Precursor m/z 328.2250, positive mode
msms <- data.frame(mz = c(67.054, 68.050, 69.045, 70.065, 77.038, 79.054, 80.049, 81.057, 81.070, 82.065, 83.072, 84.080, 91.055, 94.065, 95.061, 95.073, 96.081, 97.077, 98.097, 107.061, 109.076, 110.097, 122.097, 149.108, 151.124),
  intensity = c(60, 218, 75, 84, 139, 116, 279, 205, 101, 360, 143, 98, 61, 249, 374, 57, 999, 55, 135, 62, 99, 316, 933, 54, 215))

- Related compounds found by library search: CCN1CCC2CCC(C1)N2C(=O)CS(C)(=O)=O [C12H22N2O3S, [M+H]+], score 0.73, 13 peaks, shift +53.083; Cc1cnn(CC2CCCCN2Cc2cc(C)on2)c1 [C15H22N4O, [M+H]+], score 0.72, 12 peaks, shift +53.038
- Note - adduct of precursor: [M+H]+
- Formula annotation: C17H25N7
- Determine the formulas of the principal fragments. 110.097 C7H12N+, 96.081 C6H10N+, 95.061 C5H7N2+, 94.065 C6H8N+, 82.065 C5H8N+, 81.057 C5H7N+, 80.049 C5H6N+, 68.050 C4H6N+
- Determine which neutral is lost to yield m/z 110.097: C10H14N6
- Moieties: tertiary amine; piperidine
- What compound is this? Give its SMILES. c1cn(CC2CCCCN2Cc2nnc(C3CC3)n2C2CC2)nn1
- Which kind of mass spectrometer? Bruker timsTOF Pro 2
- Energy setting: 60 eV
- Collision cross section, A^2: 177.2
